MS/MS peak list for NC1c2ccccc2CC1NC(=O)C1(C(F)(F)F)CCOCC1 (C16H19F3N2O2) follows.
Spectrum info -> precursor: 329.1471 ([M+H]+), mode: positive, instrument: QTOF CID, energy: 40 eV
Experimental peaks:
peak_mz	133.0460	153.0526	115.0355	105.0511	131.0728	137.0209	85.0450	123.0423
Abundance	100	91	66	59	43	40	36	26
ann	C6H7F2O+	C6H8F3O+	C6H5F2+	C5H7F2+	C9H9N+	C5H4F3O+	-	C5H6F3+
Collision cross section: 175.5
